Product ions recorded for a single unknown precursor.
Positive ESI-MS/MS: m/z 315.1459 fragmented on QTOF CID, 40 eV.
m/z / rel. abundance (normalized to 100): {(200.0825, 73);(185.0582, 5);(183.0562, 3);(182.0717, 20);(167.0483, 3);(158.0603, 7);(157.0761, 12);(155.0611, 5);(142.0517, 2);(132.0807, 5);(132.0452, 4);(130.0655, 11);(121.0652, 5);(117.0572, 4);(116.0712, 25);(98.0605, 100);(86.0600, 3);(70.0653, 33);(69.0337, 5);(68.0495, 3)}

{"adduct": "[M+H]+", "formula": "C16H18N4O3", "smiles": "Cn1cc(-c2ccccc2)c(NC(=O)N2CCC(C(=O)O)C2)n1"}
